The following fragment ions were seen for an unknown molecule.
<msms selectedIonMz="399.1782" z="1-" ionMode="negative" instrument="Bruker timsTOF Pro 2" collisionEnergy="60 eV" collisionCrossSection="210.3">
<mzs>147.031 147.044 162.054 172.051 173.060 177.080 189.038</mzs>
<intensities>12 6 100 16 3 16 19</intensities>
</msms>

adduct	[M-H]-
formula	C19H24N6O4
smiles	Cn1c(=O)n(C)c2nc(NC(=O)CCC(=O)N3CCN4C(=O)CCC4C3)ccc21
